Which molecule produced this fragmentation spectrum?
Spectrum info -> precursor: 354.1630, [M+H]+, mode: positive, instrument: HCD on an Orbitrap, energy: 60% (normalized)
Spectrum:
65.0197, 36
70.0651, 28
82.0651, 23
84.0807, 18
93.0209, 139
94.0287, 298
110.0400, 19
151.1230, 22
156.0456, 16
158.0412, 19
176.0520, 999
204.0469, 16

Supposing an [M+H]+ ion, M works out to 354.1630 - 1.0073 = 353.1557 Da.
Taking C17H21F2N3O3 from the 27 candidates at 5 ppm (+1.8 ppm error, RDBE 8).
Subformula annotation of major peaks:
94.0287 C5H4NO+, loss of C12H18F2N2O2
93.0209 C5H3NO+, loss of C12H19F2N2O2
65.0197 C2H3F2+, loss of C15H19N3O3
Portions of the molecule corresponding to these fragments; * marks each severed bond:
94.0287 *Oc1cccc(*)n1
93.0209 *Oc1cccc(*)n1
65.0197 *CC(F)F
Match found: C17H21F2N3O3 / O=C(NC1CC1)C1CCCN(C(=O)c2cccc(OCC(F)F)n2)C1
